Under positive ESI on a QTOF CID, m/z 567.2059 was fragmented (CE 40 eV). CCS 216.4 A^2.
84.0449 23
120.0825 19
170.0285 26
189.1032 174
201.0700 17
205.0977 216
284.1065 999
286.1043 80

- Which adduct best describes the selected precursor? [2M+H]+
- Predicted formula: C12H17N3O3S
- Parent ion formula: C24H35N6O6S2+
- Can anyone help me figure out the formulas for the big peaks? 284.1065 C12H18N3O3S+, 189.1032 C11H13N2O+
- SMILES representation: CNS(=O)(=O)c1ccc(CNC(=O)N2CCC2)cc1
